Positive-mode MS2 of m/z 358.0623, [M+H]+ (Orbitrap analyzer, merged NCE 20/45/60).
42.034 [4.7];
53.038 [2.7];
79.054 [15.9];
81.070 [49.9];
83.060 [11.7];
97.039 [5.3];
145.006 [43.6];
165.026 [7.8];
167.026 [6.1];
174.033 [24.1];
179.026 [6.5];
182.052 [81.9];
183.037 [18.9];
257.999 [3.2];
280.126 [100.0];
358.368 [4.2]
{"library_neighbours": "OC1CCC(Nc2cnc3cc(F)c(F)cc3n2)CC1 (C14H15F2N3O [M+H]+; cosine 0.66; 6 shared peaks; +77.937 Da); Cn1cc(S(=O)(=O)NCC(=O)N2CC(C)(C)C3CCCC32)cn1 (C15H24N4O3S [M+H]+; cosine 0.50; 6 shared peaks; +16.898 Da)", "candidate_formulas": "C14H16ClN3O4S (+0.1 ppm), C14H13ClF5NO2 (-1.3 ppm), C16H7N9S (+1.4 ppm), C10H14F3N5O2S2 (+2.6 ppm), C8H16F4N3O4PS (+4.2 ppm); 68 CHNOPSFCl formulas within 5 ppm", "formula": "C14H16ClN3O4S", "precursor_ion": "C14H17ClN3O4S+", "fragments": "257.999 C10H9ClNO3S+; 179.026 C10H8ClO+; 174.033 C5H8N3O2S+; 145.006 C4H5N2O2S+; 83.060 C4H7N2+; 79.054 C6H7+; 42.034 C2H4N+", "smiles": "Cn1cc(S(=O)(=O)NCC(Cc2cccc(Cl)c2)C(=O)O)cn1"}
